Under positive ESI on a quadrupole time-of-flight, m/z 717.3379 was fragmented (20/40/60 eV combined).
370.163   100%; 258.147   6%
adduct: [2M+Na]+
formula: C19H25NO5
fragments: 370.163 C19H25NNaO5+; 258.147 C14H21NNaO2+
smiles: CCOc1ccc(C2(CNC(=O)C3CC3C(=O)O)CCOCC2)cc1
